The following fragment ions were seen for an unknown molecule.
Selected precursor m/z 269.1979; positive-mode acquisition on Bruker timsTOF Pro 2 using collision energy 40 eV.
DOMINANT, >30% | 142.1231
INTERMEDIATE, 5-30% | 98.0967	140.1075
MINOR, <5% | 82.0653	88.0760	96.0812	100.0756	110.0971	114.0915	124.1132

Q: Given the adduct [M+H]+, what is the neutral mass? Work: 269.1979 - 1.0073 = 268.1906 Da.
For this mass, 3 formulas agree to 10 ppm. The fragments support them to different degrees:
C10H25FN4O3 -1.7 ppm, 2%
C13H24N4O2 +2.6 ppm, 100%
C8H25ClN8 +5.8 ppm, 2%
Fragment-based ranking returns C13H24N4O2; error = +2.6 ppm, RDBE = 4.
Taking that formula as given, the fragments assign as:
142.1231 C8H16NO+, loss of C5H9N3O
140.1075 C8H14NO+, loss of C5H11N3O
98.0967 C6H12N+, loss of C7H13N3O2
Record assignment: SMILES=CCc1nc(CNCC2CCN(CCO)CC2)no1; formula=C13H24N4O2
